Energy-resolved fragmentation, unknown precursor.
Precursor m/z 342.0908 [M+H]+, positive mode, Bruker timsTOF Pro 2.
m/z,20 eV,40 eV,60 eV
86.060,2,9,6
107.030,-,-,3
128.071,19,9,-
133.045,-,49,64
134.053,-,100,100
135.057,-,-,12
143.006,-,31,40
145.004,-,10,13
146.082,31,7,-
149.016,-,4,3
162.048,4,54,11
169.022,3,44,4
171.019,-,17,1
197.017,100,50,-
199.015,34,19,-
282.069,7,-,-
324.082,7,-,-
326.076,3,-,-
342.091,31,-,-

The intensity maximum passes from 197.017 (C10H7ClFO+) at low energy to 134.053 (C9H7F+) at high energy.
FRAGMENTS	197.017 C10H7ClFO+; 169.022 C9H7ClF+; 146.082 C6H12NO3+; 143.006 C7H5ClF+; 134.053 C9H7F+; 133.045 C9H6F+; 128.071 C6H10NO2+
FORMULA	C16H17ClFNO4
SMILES	O=C(O)CC1CN(C(=O)C2CC2c2c(F)cccc2Cl)CCO1
NAME	2-{4-[2-(2-chloro-6-fluorophenyl)cyclopropanecarbonyl]morpholin-2-yl}acetic acid
